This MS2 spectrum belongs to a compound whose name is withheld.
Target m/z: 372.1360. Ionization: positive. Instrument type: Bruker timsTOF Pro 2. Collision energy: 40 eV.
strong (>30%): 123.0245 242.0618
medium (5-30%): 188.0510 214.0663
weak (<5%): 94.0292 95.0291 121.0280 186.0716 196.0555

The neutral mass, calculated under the [M+H]+ assumption, is 372.1360 - 1.0073 = 371.1287 Da.
Accurate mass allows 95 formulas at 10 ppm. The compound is C19H18FN3O4 (+1.6 ppm, 12 rings plus double bonds).
Explaining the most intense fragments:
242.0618 C14H9FNO2+, loss of C5H10N2O2
214.0663 C13H9FNO+, loss of C6H10N2O3
196.0555 C13H7FN+, loss of C6H12N2O4
186.0716 C12H9FN+, loss of C7H10N2O4
123.0245 C7H4FO+, loss of C12H15N3O3
Pretty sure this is 4-[3-(4-fluorobenzamido)benzoyl]morpholine-2-carboxamide, C19H18FN3O4, SMILES NC(=O)C1CN(C(=O)c2cccc(NC(=O)c3ccc(F)cc3)c2)CCO1.
